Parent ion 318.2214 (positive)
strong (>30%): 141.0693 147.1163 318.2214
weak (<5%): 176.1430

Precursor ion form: [M+H]+
Neutral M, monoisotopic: 317.2143
What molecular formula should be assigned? C23H27N
What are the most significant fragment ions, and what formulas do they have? 176.1430 C12H18N+; 147.1163 C11H15+; 141.0693 C11H9+
What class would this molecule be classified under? Naphthalenes
Best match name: butenafine
SMILES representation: CN(Cc1ccc(C(C)(C)C)cc1)Cc1cccc2ccccc12
Instrument: Orbitrap ID-X
Which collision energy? 20% (normalized)
